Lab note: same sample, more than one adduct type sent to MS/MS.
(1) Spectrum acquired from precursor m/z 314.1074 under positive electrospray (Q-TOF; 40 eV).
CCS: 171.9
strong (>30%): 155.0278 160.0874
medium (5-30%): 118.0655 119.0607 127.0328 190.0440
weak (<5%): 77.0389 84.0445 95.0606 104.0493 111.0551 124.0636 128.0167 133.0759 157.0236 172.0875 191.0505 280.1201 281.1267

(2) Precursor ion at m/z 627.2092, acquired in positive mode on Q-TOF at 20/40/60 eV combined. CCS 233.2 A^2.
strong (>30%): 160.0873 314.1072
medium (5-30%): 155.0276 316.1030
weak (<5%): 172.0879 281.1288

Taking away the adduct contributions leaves 313.1001 from 314.1074 as [M+H]+; 313.1010 from 627.2092 as [2M+H]+.
{"formula": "C15H15N5OS", "fragments": "from the [2M+H]+ precursor, 314.1072 C15H16N5OS+; 160.0873 C9H10N3+; 155.0276 C6H7N2OS+", "smiles": "Cc1cc(O)nc(CSc2nnc(-c3ccccc3)n2C)n1"}
